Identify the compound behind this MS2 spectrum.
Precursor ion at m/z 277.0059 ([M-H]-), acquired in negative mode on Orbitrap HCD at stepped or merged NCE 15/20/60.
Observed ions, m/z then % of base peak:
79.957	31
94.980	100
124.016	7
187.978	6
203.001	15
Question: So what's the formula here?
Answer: C6H14O8S2
Question: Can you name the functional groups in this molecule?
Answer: alcohol
Question: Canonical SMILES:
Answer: C(OS(C)(=O)=O)C(O)C(O)COS(C)(=O)=O
Question: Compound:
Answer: Treosulfan
